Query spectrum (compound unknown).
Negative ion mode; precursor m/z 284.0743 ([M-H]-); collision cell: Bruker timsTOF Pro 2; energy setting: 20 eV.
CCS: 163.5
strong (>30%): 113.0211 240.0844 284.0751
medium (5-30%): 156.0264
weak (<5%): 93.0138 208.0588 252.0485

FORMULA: C13H13F2NO4
GROUPS: carboxylic acid; amide; methoxy; benzene ring; pyrrolidine; aryl fluoride
SMILES: COC1(C(=O)O)CCN(C(=O)c2cc(F)cc(F)c2)C1
